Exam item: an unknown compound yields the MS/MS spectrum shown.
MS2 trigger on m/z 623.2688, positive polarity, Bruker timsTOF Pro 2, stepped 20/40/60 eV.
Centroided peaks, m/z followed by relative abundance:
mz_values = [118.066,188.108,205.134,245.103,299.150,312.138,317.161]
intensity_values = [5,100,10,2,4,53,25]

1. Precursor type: [2M+H]+
2. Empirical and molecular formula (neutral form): C14H21N3O3S
3. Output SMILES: CCNS(=O)(=O)NCc1ccc(CN2CCCC2=O)cc1
